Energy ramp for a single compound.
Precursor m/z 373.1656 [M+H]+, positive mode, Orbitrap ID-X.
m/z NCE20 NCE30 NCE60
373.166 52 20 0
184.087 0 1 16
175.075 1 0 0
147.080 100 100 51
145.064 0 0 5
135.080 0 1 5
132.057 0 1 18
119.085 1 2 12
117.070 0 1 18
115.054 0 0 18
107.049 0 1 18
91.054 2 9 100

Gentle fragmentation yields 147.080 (C10H11O+) as the main ion, while stronger fragmentation makes 91.054 (C7H7+) the main ion.
FORMULA: C22H20N4O2
SMILES: COc1ccc(C2(c3nc(-c4cccc(-c5ccnn5C)c4)no3)CC2)cc1
